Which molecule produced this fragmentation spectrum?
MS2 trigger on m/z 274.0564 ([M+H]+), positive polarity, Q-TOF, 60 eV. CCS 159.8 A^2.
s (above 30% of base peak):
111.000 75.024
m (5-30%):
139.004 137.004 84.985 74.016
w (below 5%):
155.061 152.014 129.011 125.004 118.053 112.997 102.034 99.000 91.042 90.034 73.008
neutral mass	273.0480
precursor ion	C11H11ClF2N3O+
formula	C11H10ClF2N3O
rdbe	7
groups	benzene ring; aryl chloride
smiles	CC(F)(F)CNc1nnc(-c2cccc(Cl)c2)o1
